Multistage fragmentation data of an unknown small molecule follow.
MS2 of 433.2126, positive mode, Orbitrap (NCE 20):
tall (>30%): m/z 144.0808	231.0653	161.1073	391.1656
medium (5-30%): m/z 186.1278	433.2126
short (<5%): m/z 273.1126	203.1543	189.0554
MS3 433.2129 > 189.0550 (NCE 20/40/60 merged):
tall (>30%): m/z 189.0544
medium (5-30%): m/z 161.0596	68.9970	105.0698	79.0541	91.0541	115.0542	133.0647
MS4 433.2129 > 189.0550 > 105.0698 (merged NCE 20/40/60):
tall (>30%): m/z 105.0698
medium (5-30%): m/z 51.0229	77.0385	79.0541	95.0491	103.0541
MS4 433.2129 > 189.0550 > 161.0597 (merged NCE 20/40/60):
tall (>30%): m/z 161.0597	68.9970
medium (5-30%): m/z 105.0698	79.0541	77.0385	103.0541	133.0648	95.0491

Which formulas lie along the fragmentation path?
C26H29N2O4+ -(C15H20N2O)-> C11H9O3+ -(CO)-> C10H9O2+
- Which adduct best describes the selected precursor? [M+H]+
- MolecularFormula: C26H28N2O4
- Output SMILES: Cc1cc(=O)oc2cc(OC(C)C)c(CCC(=O)NCCc3c[nH]c4ccccc34)cc12
- Name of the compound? N-[2-(1H-indol-3-yl)ethyl]-3-[4-methyl-2-oxo-7-(propan-2-yloxy)-2H-chromen-6-yl]propanamide
